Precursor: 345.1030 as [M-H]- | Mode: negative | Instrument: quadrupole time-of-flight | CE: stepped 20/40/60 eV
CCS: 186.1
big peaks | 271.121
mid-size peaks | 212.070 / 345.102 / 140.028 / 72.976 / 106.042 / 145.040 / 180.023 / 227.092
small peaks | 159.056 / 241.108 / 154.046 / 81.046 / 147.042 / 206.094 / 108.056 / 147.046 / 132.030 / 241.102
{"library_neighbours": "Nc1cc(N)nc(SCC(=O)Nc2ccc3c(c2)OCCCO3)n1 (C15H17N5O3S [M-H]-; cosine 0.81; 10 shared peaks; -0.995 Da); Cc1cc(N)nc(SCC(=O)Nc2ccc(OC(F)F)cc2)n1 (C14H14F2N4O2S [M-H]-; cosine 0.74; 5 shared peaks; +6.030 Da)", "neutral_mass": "346.1100", "formula": "C16H18N4O3S", "precursor_ion": "C16H17N4O3S-", "fragments": "180.023 C7H6N3OS-, 154.046 C6H8N3S-, 140.028 C5H6N3S-, 106.042 C5H4N3-, 72.976 C2HOS-", "smiles": "c12ccc(NC(=O)CSc3nc(C)cc(N)n3)cc1OCCCO2"}
